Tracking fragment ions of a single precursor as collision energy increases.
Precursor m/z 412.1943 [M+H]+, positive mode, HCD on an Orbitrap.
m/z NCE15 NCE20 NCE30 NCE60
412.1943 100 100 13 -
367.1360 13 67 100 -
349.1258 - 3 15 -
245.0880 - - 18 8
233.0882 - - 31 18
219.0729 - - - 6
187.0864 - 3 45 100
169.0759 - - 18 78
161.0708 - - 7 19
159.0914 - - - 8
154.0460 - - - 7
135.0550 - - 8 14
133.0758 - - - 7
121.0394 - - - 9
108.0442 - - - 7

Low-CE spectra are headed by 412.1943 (C22H24F2N5O+); high-CE spectra are headed by 187.0864 (C11H11N2O+).
{"fragments": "367.1360 C20H17F2N4O+, 349.1258 C20H15F2N4+, 245.0880 C14H11F2N2+, 233.0882 C13H11F2N2+, 187.0864 C11H11N2O+, 169.0759 C11H9N2+, 161.0708 C9H9N2O+, 135.0550 C7H7N2O+", "formula": "C22H23F2N5O", "smiles": "CN(C)C(=O)c1cccnc1N1CCC(c2ncc(-c3ccc(F)c(F)c3)[nH]2)CC1"}
